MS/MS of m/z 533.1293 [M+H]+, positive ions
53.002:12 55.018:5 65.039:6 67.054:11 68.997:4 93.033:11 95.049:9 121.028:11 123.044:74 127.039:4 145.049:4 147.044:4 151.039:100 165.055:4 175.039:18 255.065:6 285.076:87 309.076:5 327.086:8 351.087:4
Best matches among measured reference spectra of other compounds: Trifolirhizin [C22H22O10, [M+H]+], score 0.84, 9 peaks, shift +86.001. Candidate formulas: C25H24O13 (+0.6 ppm), C16H21ClF4N8O6 (+2.2 ppm), C20H24ClF3N8S2 (+2.7 ppm), C16H29N4O12PS (-3.8 ppm), C23H27ClF2N2O6S (-4.9 ppm); 321 CHNOPSFCl formulas within 5 ppm. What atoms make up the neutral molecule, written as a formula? C25H24O13. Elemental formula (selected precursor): C25H25O13+. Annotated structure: O=C(O)CC(=O)OCC1OC(Oc2ccc3c(c2)OCC2c4cc5c(cc4OC32)OCO5)C(O)C(O)C1O. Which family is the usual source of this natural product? Fabaceae. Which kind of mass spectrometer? Orbitrap ID-X, MSn scans merged into one pseudo-MS2. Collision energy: NCE 15/20/40/60 merged.
